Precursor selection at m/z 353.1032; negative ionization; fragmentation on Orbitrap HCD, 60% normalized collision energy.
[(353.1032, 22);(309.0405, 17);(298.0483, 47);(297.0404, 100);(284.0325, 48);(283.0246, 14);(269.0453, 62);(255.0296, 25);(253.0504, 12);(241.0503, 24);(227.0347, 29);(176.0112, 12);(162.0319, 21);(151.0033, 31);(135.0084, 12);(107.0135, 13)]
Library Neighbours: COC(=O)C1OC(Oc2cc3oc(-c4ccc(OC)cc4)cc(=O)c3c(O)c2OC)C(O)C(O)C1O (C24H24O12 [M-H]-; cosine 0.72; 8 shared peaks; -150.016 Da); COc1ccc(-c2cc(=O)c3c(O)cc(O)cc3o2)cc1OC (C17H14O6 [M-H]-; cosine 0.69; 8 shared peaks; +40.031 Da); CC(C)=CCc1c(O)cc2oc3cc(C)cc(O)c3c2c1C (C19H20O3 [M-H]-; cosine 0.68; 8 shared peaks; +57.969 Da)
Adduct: [M-H]-
Neutral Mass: 354.1103
Formula: C20H18O6
Neutral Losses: C4H8 (butene) to 297.0404
Rdbe: 12
Class: Phenylpropanoids and polyketides / Isoflavonoids
Np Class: Shikimates and Phenylpropanoids; Isoflavonoids; Isoflavones
Groups: phenol; benzene ring; prenyl
Smiles: c12c(O)cc(O)cc1occ(-c1cc(O)c(O)c(CC=C(C)C)c1)c2=O
Name: Glycyrrhisoflavone
Reported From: Glycyrrhiza uralensis, Glycyrrhiza inflata
